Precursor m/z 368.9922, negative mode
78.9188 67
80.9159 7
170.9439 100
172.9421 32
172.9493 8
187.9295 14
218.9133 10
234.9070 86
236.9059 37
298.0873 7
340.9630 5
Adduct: [M-H]-
Formula: C14H15BrN2O3S
Fragments: 234.9070 C6H4BrO3S-; 170.9439 C6H4BrO-; 78.9188 Br-
Diagnostic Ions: 78.9188 = bromide
Rdbe: 8
Name: 5-bromo-2-ethoxy-N-[(pyridin-3-yl)methyl]benzene-1-sulfonamide
Smiles: CCOc1ccc(Br)cc1S(=O)(=O)NCc1cccnc1
Instrument: Bruker timsTOF Pro 2
Collision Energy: 40 eV
Ccs: 173.6
